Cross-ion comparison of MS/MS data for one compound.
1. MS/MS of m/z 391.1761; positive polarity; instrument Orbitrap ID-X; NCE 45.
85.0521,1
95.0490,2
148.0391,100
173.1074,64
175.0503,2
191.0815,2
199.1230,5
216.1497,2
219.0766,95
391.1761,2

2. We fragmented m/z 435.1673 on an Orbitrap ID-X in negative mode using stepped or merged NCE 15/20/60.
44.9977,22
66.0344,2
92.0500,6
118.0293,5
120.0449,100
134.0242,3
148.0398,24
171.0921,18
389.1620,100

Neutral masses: 390.1688 from 391.1761 as [M+H]+, 390.1691 from 435.1673 as [M+HCOO]-.
Elemental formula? C22H22N4O3. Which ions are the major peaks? from the [M+H]+ precursor, 219.0766 C11H11N2O3+, 199.1230 C13H15N2+, 173.1074 C11H13N2+, 148.0391 C8H6NO2+. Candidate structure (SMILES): Cc1nn(CCNC(=O)Cn2c(=O)oc3ccccc32)c(C)c1-c1ccccc1.
